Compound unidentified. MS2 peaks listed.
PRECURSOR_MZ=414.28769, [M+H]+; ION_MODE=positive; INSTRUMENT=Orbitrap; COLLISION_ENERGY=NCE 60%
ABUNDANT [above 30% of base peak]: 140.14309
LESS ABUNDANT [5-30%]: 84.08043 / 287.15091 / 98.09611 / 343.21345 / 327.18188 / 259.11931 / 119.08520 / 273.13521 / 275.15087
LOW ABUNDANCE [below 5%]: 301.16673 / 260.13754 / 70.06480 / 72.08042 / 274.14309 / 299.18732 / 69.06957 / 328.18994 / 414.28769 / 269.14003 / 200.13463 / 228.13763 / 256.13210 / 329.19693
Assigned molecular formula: C23H35N5O2
Best-matching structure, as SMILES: COc1cc2nc(N3CCCC3)nc(NCCCCCN3CCCC3)c2cc1OC
